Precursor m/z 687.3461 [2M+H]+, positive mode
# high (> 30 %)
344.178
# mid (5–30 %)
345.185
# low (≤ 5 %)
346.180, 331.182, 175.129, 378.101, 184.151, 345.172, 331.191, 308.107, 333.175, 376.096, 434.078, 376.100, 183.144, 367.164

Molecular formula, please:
C19H22FN3O2
Deduced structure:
O=C(c1c[nH]c2cccc(F)c12)N1CCCC(N2CCCC2=O)CC1
Instrument:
Bruker timsTOF Pro 2
Energy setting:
20 eV
Collision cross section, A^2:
245.8
